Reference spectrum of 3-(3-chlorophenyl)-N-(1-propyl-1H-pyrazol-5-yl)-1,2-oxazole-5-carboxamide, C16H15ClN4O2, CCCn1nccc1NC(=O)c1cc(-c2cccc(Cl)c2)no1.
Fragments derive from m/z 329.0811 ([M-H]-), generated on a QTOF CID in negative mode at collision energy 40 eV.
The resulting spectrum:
148.0881, 100; 105.0335, 24; 106.0418, 24 [C5H4N3-]; 118.0401, 10 [C6H4N3-]; 92.0257, 6 [C4H2N3-]; 119.0479, 4; 118.0446, 3; 109.0778, 2 [C6H9N2-]
Collision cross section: 183.0
